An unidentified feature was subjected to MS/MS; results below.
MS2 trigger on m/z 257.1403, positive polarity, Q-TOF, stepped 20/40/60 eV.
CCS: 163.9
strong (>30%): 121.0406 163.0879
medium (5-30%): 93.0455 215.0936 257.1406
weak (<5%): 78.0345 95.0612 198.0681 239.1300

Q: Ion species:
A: [M+H]+
Q: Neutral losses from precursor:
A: H2O (water) to 239.1300, C3H6 (propene) to 215.0936
Q: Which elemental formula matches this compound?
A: C14H16N4O
Q: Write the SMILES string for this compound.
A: CC(C)Nc1ccc(C(=O)Nc2ccccn2)cn1
